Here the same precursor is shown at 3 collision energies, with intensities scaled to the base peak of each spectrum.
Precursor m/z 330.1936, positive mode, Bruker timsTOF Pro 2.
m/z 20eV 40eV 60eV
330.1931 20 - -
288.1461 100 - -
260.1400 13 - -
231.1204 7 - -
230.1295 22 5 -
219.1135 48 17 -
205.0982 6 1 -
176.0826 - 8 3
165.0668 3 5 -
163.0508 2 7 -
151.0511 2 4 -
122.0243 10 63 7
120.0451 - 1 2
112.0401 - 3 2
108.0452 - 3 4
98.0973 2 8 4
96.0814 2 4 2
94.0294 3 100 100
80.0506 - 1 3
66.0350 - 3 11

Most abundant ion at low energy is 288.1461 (C14H18N5O2+); at high energy it is 94.0294 (C5H4NO+).
ADDUCT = [M+H]+
FRAGMENTS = 288.1461 C14H18N5O2+; 219.1135 C12H15N2O2+; 122.0243 C6H4NO2+; 94.0294 C5H4NO+; 66.0350 C4H4N+
FORMULA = C17H23N5O2
NAME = 2-(propan-2-yloxy)-6-{3-[(1H-1,2,3-triazol-1-yl)methyl]piperidine-1-carbonyl}pyridine
SMILES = CC(C)Oc1cccc(C(=O)N2CCCC(Cn3ccnn3)C2)n1
